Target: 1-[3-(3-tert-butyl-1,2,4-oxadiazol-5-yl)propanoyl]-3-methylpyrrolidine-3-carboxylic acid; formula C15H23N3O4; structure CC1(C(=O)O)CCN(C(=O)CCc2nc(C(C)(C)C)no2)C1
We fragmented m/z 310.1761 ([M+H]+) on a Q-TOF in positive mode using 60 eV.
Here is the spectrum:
{"mzs": [82.065,84.081,85.065,110.097,112.076,128.071,156.102,184.096],
 "intensities": [17,100,6,7,10,25,8,14]}
